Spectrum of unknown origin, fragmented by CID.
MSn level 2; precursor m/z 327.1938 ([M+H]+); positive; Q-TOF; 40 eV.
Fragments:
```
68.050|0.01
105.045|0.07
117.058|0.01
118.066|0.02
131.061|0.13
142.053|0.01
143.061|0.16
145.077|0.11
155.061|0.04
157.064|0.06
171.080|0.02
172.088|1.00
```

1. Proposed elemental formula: C17H22N6O
2. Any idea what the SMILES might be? CN1C(=O)NC2CN(Cc3cn(C)nc3-c3cccnc3)CCC21
